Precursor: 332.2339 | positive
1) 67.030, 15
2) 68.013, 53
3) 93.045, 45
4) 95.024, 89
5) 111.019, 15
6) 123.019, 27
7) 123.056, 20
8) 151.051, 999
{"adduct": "[M+H]+", "neutral_mass": "331.2260", "candidate_formulas": "C19H29N3O2 (+2.0 ppm), C18H34ClNO2 (-3.6 ppm), C14H29F4N3O (+5.9 ppm), C14H27F2N7 (-9.0 ppm), C16H30F5N (-9.7 ppm); 13 CHNOPSFCl formulas within 10 ppm", "formula": "C19H29N3O2", "fragments": "151.051 C7H7N2O2+, 95.024 C4H3N2O+, 93.045 C5H5N2+, 68.013 C3H2NO+", "rdbe": "7", "groups": "amide, pyrazole", "smiles": "O=C(c1cc2n(n1)CCCO2)N1CCCCCC1C1CCCCC1", "instrument": "Bruker timsTOF Pro 2", "collision_energy": "60 eV", "ccs": "181.8"}
